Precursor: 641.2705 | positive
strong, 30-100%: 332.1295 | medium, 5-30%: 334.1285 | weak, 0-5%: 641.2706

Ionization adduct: [2M+Na]+
Mass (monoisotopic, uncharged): 309.1399
Give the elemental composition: C16H23NO3S
Any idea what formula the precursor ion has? C32H46N2NaO6S2+
Peak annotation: 332.1295 C16H23NNaO3S+
Instrument: Bruker timsTOF Pro 2
CE: 20 eV
CCS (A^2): 249.0
